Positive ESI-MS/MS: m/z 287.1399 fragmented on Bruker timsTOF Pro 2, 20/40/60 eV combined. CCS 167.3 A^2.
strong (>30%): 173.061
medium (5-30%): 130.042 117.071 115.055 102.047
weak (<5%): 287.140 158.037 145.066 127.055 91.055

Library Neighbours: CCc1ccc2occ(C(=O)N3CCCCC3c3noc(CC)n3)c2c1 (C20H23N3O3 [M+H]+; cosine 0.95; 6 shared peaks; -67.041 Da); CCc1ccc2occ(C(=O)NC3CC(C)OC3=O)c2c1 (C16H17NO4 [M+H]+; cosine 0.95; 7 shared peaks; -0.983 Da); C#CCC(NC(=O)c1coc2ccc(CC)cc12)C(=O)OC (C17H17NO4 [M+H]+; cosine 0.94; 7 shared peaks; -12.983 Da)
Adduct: [M+H]+
Neutral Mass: 286.1317
Candidate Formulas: C16H18N2O3 (+3.1 ppm), C8H22N4O5S (+5.4 ppm), C13H22N2O3S (-8.7 ppm); 30 CHNOPSFCl formulas within 10 ppm
Formula: C16H18N2O3
Fragments: 173.061 C11H9O2+; 130.042 C9H6O+; 115.055 C9H7+
Groups: amide; benzene ring; furan
Smiles: CCc1oc2ccccc2c1C(=O)N1CC(C)(C(N)=O)C1
